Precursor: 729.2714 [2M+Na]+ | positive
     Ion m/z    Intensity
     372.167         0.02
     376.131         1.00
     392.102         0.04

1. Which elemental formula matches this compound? C16H23N3O4S
2. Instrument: Bruker timsTOF Pro 2
3. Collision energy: 40 eV
4. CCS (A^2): 255.4
